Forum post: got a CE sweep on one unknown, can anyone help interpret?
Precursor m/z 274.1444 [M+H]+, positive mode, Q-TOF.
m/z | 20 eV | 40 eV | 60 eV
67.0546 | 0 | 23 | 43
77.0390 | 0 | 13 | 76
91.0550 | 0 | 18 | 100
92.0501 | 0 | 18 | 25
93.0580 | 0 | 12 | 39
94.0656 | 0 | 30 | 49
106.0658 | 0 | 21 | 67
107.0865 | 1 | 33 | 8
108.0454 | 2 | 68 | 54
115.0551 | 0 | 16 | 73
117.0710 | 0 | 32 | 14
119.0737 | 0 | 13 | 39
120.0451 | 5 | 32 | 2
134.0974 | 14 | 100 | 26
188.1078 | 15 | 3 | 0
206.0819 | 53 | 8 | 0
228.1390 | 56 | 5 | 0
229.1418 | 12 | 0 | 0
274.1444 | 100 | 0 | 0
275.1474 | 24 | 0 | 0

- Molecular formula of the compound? C16H19NO3
- What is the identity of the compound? 2-[4-(cyclopent-3-ene-1-amido)phenyl]-2-methylpropanoic acid
- SMILES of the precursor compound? C(=O)(Nc1ccc(C(C)(C)C(=O)O)cc1)C1CC=CC1
